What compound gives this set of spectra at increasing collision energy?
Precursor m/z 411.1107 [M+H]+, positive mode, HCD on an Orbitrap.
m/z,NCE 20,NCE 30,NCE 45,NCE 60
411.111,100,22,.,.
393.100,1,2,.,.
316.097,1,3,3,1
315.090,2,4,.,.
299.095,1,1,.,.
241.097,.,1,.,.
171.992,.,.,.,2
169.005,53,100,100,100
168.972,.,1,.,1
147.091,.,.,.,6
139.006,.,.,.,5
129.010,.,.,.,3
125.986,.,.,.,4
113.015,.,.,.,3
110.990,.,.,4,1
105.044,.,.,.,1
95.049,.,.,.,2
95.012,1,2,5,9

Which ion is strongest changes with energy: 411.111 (C22H20ClN2O4+) at the low end, 169.005 (C8H6ClO2+) at the high end.
Fragments: 169.005 C8H6ClO2+
Formula: C22H19ClN2O4
Smiles: COc1ccc(Cl)cc1C(=O)Nc1ccc2c(c1)CCCN2C(=O)c1ccco1
